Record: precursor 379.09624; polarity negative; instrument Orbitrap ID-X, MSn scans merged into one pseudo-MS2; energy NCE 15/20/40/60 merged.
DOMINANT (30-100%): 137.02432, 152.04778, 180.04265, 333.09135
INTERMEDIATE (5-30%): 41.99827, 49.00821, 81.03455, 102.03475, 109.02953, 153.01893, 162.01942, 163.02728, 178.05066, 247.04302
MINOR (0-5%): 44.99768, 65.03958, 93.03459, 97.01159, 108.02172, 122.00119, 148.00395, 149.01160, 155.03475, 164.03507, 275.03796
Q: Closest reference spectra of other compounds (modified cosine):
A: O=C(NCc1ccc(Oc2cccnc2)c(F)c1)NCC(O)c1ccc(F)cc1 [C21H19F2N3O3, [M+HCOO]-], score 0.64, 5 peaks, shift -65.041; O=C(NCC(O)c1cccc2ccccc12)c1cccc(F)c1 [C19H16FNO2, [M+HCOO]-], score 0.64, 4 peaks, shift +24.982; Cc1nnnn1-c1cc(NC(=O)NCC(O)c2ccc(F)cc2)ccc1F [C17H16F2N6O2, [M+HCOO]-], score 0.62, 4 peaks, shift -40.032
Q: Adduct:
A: [M+HCOO]-
Q: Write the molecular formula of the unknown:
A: C16H18N2O4S
Q: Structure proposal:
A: COc1cc(C(=O)NN=Cc2ccsc2C)cc(OC)c1OC
